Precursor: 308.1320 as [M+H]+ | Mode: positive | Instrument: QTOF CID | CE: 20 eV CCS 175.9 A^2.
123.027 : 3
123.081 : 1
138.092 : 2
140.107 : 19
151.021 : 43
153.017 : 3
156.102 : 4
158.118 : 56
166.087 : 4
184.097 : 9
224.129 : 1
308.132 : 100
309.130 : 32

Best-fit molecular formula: C16H21NO3S. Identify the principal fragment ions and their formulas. 184.097 C9H14NO3+; 166.087 C9H12NO2+; 158.118 C8H16NO2+; 151.021 C8H7OS+; 140.107 C8H14NO+. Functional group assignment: carboxylic acid; amide; piperidine; thiophene. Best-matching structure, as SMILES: O=C(O)CCC1CCN(C(=O)C2CC2c2ccsc2)CC1. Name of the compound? rac-3-{1-[(1R,2R)-2-(thiophen-3-yl)cyclopropanecarbonyl]piperidin-4-yl}propanoic acid.
